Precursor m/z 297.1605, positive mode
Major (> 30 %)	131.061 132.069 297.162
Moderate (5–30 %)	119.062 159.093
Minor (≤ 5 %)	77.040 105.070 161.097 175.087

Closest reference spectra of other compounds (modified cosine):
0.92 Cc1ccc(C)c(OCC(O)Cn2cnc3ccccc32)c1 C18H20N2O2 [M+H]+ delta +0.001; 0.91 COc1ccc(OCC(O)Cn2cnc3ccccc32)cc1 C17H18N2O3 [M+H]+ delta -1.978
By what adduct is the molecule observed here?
[M+H]+
Proposed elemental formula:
C18H20N2O2
Assign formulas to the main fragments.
159.093 C10H11N2+; 132.069 C8H8N2+; 131.061 C8H7N2+; 119.062 C7H7N2+; 105.070 C8H9+
Please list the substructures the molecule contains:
alcohol; benzene ring; imidazole
Compound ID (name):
1-(1H-1,3-benzodiazol-1-yl)-3-(2,3-dimethylphenoxy)propan-2-ol
Q: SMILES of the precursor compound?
Cc1cccc(OCC(O)Cn2cnc3ccccc32)c1C
Which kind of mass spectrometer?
Bruker timsTOF Pro 2
CE:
stepped 20/40/60 eV
Collision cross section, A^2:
170.8
